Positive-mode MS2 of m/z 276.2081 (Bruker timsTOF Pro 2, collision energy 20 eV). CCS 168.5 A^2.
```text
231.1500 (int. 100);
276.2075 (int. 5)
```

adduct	[M+H]+
neutral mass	275.1998
candidate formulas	C14H30NO2P (-2.2 ppm), C16H25N3O (+3.9 ppm), C13H29N3OS (-8.4 ppm), C9H22FN9 (+9.5 ppm); 6 CHNOPSFCl formulas within 10 ppm
formula	C16H25N3O
precursor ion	C16H26N3O+
fragments	231.1500 C14H19N2O+
groups	amide, tertiary amine, pyridine, piperidine
smiles	C(=O)(c1ccc(C)c(C)n1)N1CCCCC1CN(C)C
